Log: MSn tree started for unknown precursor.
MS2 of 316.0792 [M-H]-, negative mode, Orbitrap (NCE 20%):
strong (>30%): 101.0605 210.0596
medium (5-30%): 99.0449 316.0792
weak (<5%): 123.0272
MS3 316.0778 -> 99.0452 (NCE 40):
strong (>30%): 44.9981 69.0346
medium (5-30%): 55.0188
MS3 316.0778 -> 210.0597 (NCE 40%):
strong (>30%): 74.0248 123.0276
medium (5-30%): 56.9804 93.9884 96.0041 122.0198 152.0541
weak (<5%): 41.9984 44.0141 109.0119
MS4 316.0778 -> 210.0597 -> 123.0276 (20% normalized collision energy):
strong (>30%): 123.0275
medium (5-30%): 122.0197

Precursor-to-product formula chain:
C14H19ClNO3S- -(C9H12ClNOS)-> C5H7O2-
C14H19ClNO3S- -(C4H7ClO)-> C10H12NO2S- -(C3H5NO2)-> C7H7S-
Which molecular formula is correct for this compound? C14H20ClNO3S. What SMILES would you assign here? O=C(NCCCCc1ccc(Cl)s1)C(O)C1(O)CCC1.
